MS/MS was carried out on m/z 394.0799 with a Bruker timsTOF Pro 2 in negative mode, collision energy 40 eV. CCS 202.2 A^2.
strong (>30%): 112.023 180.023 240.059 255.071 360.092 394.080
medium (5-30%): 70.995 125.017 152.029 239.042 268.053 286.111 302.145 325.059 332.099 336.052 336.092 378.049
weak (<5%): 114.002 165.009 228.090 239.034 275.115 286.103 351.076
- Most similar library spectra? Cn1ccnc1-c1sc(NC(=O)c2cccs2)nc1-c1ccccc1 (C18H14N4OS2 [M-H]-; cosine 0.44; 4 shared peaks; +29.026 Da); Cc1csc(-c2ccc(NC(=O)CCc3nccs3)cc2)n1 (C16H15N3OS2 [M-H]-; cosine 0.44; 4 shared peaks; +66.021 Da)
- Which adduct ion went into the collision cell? [M-H]-
- Candidate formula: C19H17N5OS2
- Count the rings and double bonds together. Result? 14
- Proposed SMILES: Cc1nc(C(=O)Nc2nc(-c3ccccc3)c(-c3nccn3C)s2)c(C)s1
